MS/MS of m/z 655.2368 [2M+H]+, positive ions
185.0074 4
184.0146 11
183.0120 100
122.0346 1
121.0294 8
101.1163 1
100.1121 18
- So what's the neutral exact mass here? 327.1140
- Elemental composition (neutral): C15H21NO5S
- Exercise: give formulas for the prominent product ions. 183.0120 C8H7O3S+, 100.1121 C6H14N+
- Identify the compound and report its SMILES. CC(C)(C)CN(CC(=O)O)C(=O)c1ccc(S(C)(=O)=O)cc1
- Structure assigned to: 2-[N-(2,2-dimethylpropyl)-1-(4-methanesulfonylphenyl)formamido]acetic acid
- Instrument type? Bruker timsTOF Pro 2
- Energy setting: 60 eV
- CCS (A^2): 244.5
